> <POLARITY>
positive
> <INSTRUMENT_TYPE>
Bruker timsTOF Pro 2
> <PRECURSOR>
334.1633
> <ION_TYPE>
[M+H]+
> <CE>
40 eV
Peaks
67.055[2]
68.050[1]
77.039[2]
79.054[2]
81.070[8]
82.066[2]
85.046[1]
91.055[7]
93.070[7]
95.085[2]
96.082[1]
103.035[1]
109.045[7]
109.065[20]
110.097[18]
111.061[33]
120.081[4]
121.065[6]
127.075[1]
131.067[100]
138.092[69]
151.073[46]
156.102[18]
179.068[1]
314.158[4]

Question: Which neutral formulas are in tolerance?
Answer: C19H24FNOS (-0.7 ppm), C16H22F3NO3 (+2.5 ppm), C9H25F2N7S2 (-6.2 ppm), C22H20FNO (+9.4 ppm); 40 CHNOPSFCl formulas within 10 ppm
Question: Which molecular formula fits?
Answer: C16H22F3NO3
Question: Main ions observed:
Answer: 156.102 C8H14NO2+; 151.073 C7H10F3+; 131.067 C7H9F2+; 111.061 C7H8F+; 110.097 C7H12N+; 109.065 C7H9O+; 93.070 C7H9+; 81.070 C6H9+
Question: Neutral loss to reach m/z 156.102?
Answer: C8H9F3O
Question: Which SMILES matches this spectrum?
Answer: O=C(O)C1CC12CCN(C(=O)C1CCCC(C(F)(F)F)C1)CC2
Question: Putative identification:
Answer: 6-[3-(trifluoromethyl)cyclohexanecarbonyl]-6-azaspiro[2.5]octane-1-carboxylic acid
